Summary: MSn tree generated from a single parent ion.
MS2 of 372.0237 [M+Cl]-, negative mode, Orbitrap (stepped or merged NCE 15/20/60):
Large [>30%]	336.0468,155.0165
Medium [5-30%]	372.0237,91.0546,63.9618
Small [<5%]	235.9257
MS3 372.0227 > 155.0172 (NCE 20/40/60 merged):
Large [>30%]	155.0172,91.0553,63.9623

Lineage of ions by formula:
C16H16Cl2NO3S- -(C9H9Cl2NO)-> C7H7O2S-
Assigned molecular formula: C16H16ClNO3S
Assigned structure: c1(NC(=O)CCS(=O)(=O)c2ccc(C)cc2)ccc(Cl)cc1
